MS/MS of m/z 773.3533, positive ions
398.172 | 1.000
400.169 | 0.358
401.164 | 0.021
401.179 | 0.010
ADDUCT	[2M+Na]+
FORMULA	C19H26ClN5O
FRAGMENTS	398.172 C19H26ClN5NaO+
INSTRUMENT	Bruker timsTOF Pro 2
COLLISION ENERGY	40 eV
CCS	276.3
